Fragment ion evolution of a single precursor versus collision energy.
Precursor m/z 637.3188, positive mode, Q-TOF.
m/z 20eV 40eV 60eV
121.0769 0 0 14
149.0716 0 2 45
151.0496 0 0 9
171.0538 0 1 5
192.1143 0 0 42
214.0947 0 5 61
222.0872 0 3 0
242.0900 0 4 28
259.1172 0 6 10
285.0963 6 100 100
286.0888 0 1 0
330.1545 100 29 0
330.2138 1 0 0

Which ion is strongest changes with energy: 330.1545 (C14H21N5NaO3+) at the low end, 285.0963 (C12H14N4NaO3+) at the high end.
ADDUCT	[2M+Na]+
FORMULA	C14H21N5O3
SMILES	CCNC(=O)NC(=O)CN(C)CC(=O)Nc1cccc(C)n1
